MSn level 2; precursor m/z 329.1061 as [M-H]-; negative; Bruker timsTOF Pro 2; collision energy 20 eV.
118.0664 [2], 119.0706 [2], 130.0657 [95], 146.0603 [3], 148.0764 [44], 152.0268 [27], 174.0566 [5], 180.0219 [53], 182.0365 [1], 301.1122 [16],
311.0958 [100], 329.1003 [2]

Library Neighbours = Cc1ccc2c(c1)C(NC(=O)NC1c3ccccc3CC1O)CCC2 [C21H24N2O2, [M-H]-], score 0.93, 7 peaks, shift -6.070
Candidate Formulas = C18H19ClN2O2 (-0.4 ppm), C11H24ClN2O5P (+6.8 ppm), C11H21F3N4S2 (-7.9 ppm), C13H19FN4O3S (-8.5 ppm), C9H20FN4O6P (+8.9 ppm); 65 CHNOPSFCl formulas within 10 ppm
Formula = C18H19ClN2O2
Smiles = Cc1cc(CNC(=O)NC2c3ccccc3CC2O)ccc1Cl
